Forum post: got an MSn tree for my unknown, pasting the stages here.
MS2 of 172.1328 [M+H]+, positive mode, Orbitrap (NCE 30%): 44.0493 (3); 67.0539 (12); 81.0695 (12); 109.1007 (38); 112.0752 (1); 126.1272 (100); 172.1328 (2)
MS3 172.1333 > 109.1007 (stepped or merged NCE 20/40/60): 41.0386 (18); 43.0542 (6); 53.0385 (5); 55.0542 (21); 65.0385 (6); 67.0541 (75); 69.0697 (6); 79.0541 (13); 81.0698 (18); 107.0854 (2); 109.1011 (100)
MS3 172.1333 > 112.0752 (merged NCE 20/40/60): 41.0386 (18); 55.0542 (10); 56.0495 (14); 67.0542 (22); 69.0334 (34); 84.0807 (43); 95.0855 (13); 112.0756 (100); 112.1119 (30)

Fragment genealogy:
C9H18NO2+ -(CH5NO2)-> C8H13+
C9H18NO2+ -(C3H8O)-> C6H10NO+
Formula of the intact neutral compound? C9H17NO2. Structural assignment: CC(N)(C(=O)O)C1CCCCC1. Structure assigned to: 2-amino-2-cyclohexylpropanoic acid.
